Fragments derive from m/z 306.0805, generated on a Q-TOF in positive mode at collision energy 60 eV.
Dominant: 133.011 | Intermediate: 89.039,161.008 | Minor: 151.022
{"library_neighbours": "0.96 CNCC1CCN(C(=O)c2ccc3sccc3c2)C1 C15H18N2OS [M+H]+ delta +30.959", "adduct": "[M+H]+", "formula": "C15H15NO4S", "precursor_ion": "C15H16NO4S+", "fragments": "133.011 C8H5S+", "smiles": "O=C(O)CC1COCCN1C(=O)c1ccc2sccc2c1"}
